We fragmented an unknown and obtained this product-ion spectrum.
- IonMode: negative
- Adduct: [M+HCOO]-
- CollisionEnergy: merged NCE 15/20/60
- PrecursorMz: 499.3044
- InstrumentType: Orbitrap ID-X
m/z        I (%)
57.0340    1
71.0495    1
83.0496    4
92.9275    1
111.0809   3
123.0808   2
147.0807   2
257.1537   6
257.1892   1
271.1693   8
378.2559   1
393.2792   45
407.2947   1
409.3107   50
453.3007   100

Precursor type [M+HCOO]-; M(neutral) = 499.3044 - 44.9982 = 454.3062 Da.
31 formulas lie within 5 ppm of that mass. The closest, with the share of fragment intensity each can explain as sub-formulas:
C24H43ClN4O2 -2.8 ppm, 93%
C19H40F2N6O4 -3.8 ppm, 93%
C27H44F2OS -4.2 ppm, 99%
C29H42O4 -4.7 ppm, 99%
Tied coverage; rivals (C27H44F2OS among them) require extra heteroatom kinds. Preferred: C29H42O4, -4.7 ppm, RDBE 9.
So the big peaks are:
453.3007 C29H41O4-, loss of formic acid from the adduct (CH2O2)
409.3107 C28H41O2-, loss of C2H2O4
393.2792 C27H37O2-, loss of C3H6O4
271.1693 C18H23O2-, loss of C12H20O4
257.1537 C17H21O2-, loss of C13H22O4
The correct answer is Antcin A, C29H42O4, SMILES C1CC(=O)C(C)C2CCC3=C(C(=O)CC4(C)C3CCC4C(C)CCC(=C)C(C)C(=O)O)C12C.
Compound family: Lipids and lipid-like molecules > Steroids and steroid derivatives
